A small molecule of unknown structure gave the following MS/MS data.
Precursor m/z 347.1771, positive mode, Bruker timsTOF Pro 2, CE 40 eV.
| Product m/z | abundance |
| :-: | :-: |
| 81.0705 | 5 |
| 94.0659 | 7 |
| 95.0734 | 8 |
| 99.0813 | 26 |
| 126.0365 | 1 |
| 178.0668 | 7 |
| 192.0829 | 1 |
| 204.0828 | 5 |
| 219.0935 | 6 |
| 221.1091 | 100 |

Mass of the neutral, [M+H]+ basis: 347.1771 - 1.0073 = 346.1698 Da
Accurate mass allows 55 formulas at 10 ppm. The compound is C19H23FN2O3 (+1.6 ppm, 9 rings plus double bonds).
Explained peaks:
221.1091 C12H14FN2O+, loss of C7H10O2
219.0935 C12H12FN2O+, loss of C7H12O2
204.0828 C12H11FNO+, loss of C7H13NO2
178.0668 C10H9FNO+, loss of C9H15NO2
99.0813 C6H11O+, loss of C13H13FN2O2
95.0734 C6H9N+, loss of C13H15FNO3
81.0705 C6H9+, loss of C13H15FN2O3
For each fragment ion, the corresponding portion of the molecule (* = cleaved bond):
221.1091 *N1CCC(c2noc3cc(F)ccc23)CC1
219.0935 *N1CCC(c2noc3cc(F)ccc23)CC1
204.0828 *CCC(CC*)c1noc2cc(F)ccc12
99.0813 *C1CCOCC1C
The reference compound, o1nc(C2CCN(C(=O)C3CCOCC3C)CC2)c2ccc(F)cc12, has the formula C19H23FN2O3.
Any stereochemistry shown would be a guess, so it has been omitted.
